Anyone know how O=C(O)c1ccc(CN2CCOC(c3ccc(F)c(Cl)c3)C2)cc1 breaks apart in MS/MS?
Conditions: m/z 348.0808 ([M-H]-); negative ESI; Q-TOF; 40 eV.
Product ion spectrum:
- strong, 30-100%: 118.066	171.001
- medium, 5-30%: 90.055	95.031	116.050	134.040	143.006	268.114	304.095	348.081
- weak, 0-5%: 184.034	218.097
CCS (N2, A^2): 195.9
